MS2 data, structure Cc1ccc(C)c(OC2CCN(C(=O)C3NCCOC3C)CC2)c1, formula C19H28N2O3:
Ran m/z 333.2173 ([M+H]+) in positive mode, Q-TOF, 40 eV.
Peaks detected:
> 72.0819, 3 [C4H10N+]
> 82.0660, 10 [C5H8N+]
> 84.0817, 21 [C5H10N+]
> 100.0762, 100 [C5H10NO+]
> 206.1546, 5 [C13H20NO+]
CCS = 177.1
